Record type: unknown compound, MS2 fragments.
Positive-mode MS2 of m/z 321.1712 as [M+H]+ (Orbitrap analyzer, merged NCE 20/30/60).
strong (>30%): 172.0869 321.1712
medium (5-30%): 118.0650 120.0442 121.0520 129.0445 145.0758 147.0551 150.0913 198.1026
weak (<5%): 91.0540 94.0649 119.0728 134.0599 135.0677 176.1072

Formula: C19H20N4O
Smiles: COc1ccccc1N1CCN(c2cnc3ccccc3n2)CC1
Name: 2-[4-(2-methoxyphenyl)piperazin-1-yl]quinoxaline
